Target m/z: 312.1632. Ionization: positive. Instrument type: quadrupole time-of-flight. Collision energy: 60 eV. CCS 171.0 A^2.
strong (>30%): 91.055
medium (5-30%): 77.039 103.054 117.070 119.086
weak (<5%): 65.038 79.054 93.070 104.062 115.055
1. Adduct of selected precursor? [M+H]+
2. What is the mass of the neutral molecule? 311.1555
3. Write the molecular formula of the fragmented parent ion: C16H26NO3S+
4. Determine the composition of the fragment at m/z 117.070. C9H9+
5. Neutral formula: C16H25NO3S
6. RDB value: 5
7. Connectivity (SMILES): c1(S(=O)(=O)N2CCCC2CC(C)O)ccc(CCC)cc1
8. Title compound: 1-[1-(4-propylbenzenesulfonyl)pyrrolidin-2-yl]propan-2-ol
